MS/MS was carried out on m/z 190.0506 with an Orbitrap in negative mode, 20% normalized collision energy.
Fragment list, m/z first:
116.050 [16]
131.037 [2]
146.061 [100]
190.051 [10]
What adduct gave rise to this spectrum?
[M-H]-
Calc. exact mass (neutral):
191.0582
Composition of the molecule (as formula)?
C10H9NO3
What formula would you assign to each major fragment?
146.061 C9H8NO-; 116.050 C8H6N-
Enter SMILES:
O=C(O)CN1C(=O)Cc2ccccc21
